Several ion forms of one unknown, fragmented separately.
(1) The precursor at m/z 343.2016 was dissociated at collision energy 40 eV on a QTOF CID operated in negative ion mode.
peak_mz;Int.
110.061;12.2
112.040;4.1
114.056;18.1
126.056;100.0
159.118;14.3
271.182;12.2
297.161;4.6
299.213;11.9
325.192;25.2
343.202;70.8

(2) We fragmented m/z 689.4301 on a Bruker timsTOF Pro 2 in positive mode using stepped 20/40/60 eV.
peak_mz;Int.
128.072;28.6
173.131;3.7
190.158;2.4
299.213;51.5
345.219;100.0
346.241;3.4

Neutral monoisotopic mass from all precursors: 344.2089 from 343.2016 as [M-H]-, 344.2114 from 689.4301 as [2M+H]+.
1. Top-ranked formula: C20H28N2O3
2. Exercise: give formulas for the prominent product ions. from the [M-H]- precursor, 325.192 C20H25N2O2-; 271.182 C17H23N2O-; 159.118 C12H15-; 126.056 C6H8NO2-; 114.056 C5H8NO2-
3. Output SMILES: O=C(CN1CCCC1C(=O)O)NCC1(c2ccccc2)CCCCC1
4. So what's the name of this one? (2R)-1-({[(1-phenylcyclohexyl)methyl]carbamoyl}methyl)pyrrolidine-2-carboxylic acid
